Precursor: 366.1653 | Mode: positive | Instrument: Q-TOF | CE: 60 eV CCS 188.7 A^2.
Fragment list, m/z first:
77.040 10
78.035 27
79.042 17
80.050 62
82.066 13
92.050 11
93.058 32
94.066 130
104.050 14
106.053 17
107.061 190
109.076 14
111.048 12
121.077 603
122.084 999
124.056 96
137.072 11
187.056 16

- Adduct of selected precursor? [M+H]+
- Theoretical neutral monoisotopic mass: 365.1573
- Identify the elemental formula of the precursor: C18H25FN3O2S+
- Deduce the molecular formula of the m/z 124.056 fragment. C7H7FN+
- What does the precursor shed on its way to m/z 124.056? C11H18N2O2S
- What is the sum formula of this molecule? C18H24FN3O2S
- Which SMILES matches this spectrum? C(N(c1ccc(F)cc1)S(=O)(=O)c1ccc(N(C)C)nc1)C(C)(C)C
